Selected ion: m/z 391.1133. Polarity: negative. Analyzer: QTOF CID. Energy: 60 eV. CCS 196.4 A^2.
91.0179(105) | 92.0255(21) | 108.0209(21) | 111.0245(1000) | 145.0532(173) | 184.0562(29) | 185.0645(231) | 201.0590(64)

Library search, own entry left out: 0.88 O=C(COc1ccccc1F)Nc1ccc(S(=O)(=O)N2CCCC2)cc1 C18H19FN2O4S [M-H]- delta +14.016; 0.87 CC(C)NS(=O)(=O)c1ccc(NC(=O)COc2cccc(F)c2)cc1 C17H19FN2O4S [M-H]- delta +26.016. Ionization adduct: [M-H]-. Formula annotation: C19H21FN2O4S. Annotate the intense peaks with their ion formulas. 145.0532 C9H7NO-, 91.0179 C6H3O-. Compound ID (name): N-{4-[cyclopropyl(methyl)sulfamoyl]phenyl}-2-(3-fluorophenoxy)propanamide. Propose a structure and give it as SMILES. CC(Oc1cccc(F)c1)C(=O)Nc1ccc(S(=O)(=O)N(C)C2CC2)cc1.
